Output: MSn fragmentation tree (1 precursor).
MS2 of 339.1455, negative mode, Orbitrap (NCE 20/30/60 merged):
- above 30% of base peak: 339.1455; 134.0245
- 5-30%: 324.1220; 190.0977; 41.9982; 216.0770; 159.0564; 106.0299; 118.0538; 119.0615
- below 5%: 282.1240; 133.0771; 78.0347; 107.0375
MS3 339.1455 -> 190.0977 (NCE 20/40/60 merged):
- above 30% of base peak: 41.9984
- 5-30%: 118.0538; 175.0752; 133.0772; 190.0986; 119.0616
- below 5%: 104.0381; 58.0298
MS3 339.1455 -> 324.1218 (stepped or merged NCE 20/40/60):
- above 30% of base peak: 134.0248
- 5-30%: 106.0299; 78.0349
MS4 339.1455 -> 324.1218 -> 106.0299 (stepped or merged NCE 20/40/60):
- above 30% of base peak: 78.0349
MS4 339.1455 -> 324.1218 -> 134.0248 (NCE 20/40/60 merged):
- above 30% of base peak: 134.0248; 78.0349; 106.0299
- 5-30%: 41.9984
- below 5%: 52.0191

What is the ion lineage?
C18H19N4O3- -(C8H7NO2)-> C10H12N3O-
C18H19N4O3- -(CH3)-> C17H16N4O3- -(C11H12N3O2)-> C6H4NO-
C18H19N4O3- -(CH3)-> C17H16N4O3- -(C10H12N3O)-> C7H4NO2-
{"adduct": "[M-H]-", "formula": "C18H20N4O3", "smiles": "COc1ccc(NC(=O)Cn2c(C)cc(-c3nnc(C)o3)c2C)cc1"}
